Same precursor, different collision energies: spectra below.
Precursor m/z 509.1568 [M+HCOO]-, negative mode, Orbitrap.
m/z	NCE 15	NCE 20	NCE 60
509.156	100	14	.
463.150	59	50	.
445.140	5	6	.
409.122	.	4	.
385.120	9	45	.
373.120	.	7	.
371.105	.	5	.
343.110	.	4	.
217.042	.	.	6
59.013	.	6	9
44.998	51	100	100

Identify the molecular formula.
C24H29ClO7
What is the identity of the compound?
Bexagliflozin
Best-matching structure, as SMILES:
OCC1OC(c2ccc(Cl)c(Cc3ccc(OCCOC4CC4)cc3)c2)C(O)C(O)C1O
